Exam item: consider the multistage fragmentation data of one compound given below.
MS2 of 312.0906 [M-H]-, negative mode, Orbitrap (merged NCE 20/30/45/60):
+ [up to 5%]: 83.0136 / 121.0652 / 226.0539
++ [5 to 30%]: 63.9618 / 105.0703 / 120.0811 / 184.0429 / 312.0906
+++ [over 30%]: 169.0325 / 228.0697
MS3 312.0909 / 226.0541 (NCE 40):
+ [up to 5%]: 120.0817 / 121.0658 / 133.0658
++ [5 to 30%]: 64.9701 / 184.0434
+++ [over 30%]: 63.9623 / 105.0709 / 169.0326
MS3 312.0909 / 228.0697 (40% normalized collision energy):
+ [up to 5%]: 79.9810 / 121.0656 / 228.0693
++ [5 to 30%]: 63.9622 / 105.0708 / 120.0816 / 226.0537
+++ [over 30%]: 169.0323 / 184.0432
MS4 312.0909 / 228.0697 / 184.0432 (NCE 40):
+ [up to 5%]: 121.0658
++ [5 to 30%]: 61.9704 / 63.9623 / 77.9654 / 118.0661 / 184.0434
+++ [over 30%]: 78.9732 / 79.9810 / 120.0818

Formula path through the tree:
C14H18NO5S-, minus C4H6O2 gives C10H12NO3S-
C14H18NO5S-, minus C4H4O2 gives C10H14NO3S-, minus C2H4O gives C8H10NO2S-
{"formula": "C14H19NO5S", "smiles": "Cc1ccc(S(=O)(=O)N2CCOC(CC(=O)O)C2)cc1C"}
